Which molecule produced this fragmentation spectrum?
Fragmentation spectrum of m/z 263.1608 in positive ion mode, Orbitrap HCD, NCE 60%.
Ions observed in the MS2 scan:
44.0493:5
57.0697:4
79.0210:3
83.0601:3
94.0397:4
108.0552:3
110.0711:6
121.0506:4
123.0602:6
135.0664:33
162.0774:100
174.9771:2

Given [M+H]+, one obtains M = 263.1608 - 1.0073 = 262.1535 Da.
Neutral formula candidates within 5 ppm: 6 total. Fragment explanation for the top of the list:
C12H26N2S2 -0.8 ppm, 7%
C7H18F4N6 +2.4 ppm, 8%
C11H22N2O5 +2.5 ppm, 7%
C12H18N6O -2.6 ppm, 94%
Given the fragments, C12H18N6O is the most plausible formula (-2.6 ppm; RDBE 7).
Fragment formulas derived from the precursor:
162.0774 C7H8N5+, loss of C5H11NO
121.0506 C5H5N4+, loss of C7H14N2O
57.0697 C4H9+, loss of C8H10N6O; butyl cation
44.0493 C2H6N+, loss of C10H13N5O
Everything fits O=C(NC(C)(C)C)C(C)Nc1ncnc2nc[nH]c12, a C12H18N6O molecule.
